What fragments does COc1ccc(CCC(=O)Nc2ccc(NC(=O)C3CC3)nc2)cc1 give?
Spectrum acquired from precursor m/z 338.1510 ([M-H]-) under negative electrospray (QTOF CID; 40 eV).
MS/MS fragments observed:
peak	mz	norm. int. (%)	Ion
1	107.049	23
2	108.057	15	C5H6N3-
3	109.039	6
4	119.050	100	C8H7O-
5	134.037	27	C6H4N3O-
6	146.036	7	C7H4N3O-
7	176.083	35	C9H10N3O-
8	216.078	40
9	265.101	11	C16H13N2O2-
10	270.126	5	C15H16N3O2-
11	279.118	11	C17H15N2O2-
12	280.115	6
13	282.091	6	C15H12N3O3-
14	338.147	40
